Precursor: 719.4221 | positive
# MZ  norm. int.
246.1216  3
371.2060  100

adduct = [2M+Na]+
neutral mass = 348.2161
formula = C18H28N4O3
fragments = 371.2060 C18H28N4NaO3+, 246.1216 C11H17N3NaO2+
smiles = C1CCCC(NC(=O)N2CCN(C(=O)c3cc(C(C)C)on3)CC2)C1
instrument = Bruker timsTOF Pro 2
collision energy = 20/40/60 eV combined
ccs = 264.4
